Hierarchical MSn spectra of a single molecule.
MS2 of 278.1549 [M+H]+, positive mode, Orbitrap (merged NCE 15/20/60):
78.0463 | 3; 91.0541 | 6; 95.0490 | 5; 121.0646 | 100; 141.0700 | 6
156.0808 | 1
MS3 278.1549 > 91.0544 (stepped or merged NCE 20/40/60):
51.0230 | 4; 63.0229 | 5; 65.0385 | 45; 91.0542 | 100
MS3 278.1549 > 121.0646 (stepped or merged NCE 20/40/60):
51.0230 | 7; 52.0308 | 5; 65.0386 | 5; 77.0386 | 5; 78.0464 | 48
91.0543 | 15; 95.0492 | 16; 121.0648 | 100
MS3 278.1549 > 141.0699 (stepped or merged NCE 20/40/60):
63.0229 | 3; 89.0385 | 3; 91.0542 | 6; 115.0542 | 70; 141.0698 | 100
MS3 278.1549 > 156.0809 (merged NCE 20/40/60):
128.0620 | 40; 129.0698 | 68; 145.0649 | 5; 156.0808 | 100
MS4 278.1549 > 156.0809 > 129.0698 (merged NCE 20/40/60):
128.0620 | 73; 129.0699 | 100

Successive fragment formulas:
C19H20NO+ -(C12H13NO)-> C7H7+
C19H20NO+ -(C11H11N)-> C8H9O+
C19H20NO+ -(C8H11NO)-> C11H9+
C19H20NO+ -(C8H10O)-> C11H10N+ -(CHN)-> C10H9+
MolecularFormula: C19H19NO. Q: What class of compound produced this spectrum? Benzenoids > Naphthalenes. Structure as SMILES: c1(CNCc2ccc(OC)cc2)cccc2ccccc12.
